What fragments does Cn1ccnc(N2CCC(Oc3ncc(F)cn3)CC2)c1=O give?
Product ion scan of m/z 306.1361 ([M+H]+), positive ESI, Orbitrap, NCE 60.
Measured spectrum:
* mz=55.0541 | height=7.4
* mz=67.0540 | height=6.9
* mz=82.0649 | height=2.3
* mz=83.0602 | height=5.2
* mz=111.0551 | height=21.6
* mz=115.0301 | height=3.2
* mz=125.0582 | height=2.4
* mz=126.0660 | height=4.7
* mz=127.0500 | height=3.1
* mz=138.0660 | height=100.0
* mz=150.0661 | height=2.8
* mz=163.0865 | height=2.8
* mz=164.0818 | height=29.9
* mz=175.0866 | height=3.4
* mz=177.0897 | height=2.7
* mz=192.1131 | height=8.5
